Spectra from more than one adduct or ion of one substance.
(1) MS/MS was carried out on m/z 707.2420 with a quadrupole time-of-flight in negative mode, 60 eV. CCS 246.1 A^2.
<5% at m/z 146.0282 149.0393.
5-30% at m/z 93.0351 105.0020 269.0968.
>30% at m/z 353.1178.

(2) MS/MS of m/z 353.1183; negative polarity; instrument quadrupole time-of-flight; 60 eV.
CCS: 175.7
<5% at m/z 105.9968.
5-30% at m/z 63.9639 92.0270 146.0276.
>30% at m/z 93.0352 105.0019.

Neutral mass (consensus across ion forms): 354.1246 from 707.2420 as [2M-H]-; 354.1256 from 353.1183 as [M-H]-
Composition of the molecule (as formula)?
C16H22N2O5S
Note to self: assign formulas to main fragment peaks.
from the [M-H]- precursor, 146.0276 C5H8NO2S-; 105.0019 C3H5O2S-; 93.0352 C6H5O-; 92.0270 C6H4O-; 63.9639 O2S-
SMILES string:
O=C(O)c1cccc(OCCN2CCN(S(=O)(=O)C3CC3)CC2)c1
